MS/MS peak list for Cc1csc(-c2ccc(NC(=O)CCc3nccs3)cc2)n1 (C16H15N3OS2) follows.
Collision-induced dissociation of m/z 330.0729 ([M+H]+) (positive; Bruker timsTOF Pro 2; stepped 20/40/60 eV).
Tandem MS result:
msms = {98.0061: 219, 112.0218: 447, 114.0175: 22, 119.0608: 22, 140.0168: 999, 142.0127: 42, 191.0640: 67, 227.0640: 28, 330.0728: 83}
